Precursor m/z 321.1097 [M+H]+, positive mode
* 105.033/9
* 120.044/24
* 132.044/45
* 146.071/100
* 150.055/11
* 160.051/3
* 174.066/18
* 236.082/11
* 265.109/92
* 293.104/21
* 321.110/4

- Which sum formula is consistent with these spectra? C16H12N6O2
- Formula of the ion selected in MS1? C16H13N6O2+
- Resolved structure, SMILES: O=C(Cn1nnc2ccccc2c1=O)Nc1nc2ccccc2[nH]1
- Record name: N-(1H-benzimidazol-2-yl)-2-(4-oxo-1,2,3-benzotriazin-3(4H)-yl)acetamide
- Instrument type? Orbitrap ID-X
- Which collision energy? NCE 15
